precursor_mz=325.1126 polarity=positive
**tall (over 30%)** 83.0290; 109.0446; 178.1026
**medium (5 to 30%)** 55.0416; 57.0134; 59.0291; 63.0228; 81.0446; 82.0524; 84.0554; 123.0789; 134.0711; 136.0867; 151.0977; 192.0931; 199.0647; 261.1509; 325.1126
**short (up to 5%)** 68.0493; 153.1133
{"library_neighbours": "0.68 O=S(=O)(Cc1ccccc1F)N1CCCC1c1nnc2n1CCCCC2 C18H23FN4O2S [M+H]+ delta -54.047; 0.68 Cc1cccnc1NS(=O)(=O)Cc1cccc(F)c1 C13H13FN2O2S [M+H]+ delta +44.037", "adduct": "[M+H]+", "candidate_formulas": "C13H19ClF2N2O3 (+0.3 ppm), C14H17FN4O2S (-0.9 ppm), C16H18ClFN2O2 (+3.8 ppm); 30 CHNOPSFCl formulas within 5 ppm", "formula": "C14H17FN4O2S", "precursor_ion": "C14H18FN4O2S+", "groups": "sulfonamide, benzene ring, pyrrolidine, aryl fluoride", "smiles": "[nH]1nc(C2CCCN2S(=O)(=O)Cc2cccc(F)c2)nc1C", "name": "3-{1-[(3-FLUOROPHENYL)METHANESULFONYL]PYRROLIDIN-2-YL}-5-METHYL-4H-1,2,4-TRIAZOLE", "instrument": "Orbitrap ID-X, MSn scans merged into one pseudo-MS2", "collision_energy": "NCE 20/30/40/60 merged"}
